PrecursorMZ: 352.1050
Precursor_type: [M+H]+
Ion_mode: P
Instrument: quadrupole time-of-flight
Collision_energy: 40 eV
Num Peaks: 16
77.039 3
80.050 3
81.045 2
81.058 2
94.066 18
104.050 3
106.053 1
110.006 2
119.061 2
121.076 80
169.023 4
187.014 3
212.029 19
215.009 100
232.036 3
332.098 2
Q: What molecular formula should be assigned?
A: C15H15F2N5OS
Q: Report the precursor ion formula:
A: C15H16F2N5OS+
Q: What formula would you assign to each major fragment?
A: 215.009 C8H5F2N2OS+, 212.029 C8H7FN3OS+, 187.014 C7H5F2N2S+, 169.023 C7H6FN2S+, 121.076 C7H9N2+, 94.066 C6H8N+
Q: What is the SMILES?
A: n1(C)nc(C(F)F)c2cc(C(=O)NC3CCc4[nH]ncc4C3)sc21
